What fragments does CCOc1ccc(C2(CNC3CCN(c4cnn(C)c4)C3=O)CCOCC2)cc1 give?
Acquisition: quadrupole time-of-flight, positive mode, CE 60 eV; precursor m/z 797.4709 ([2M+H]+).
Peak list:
135.088:39 145.066:251[C10H9O+] 164.073:39 164.082:147[C8H10N3O+] 173.096:388[C12H13O+] 181.109:999[C8H13N4O+] 201.128:287[C14H17O+] 219.137:85[C14H19O2+]
CCS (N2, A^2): 279.0
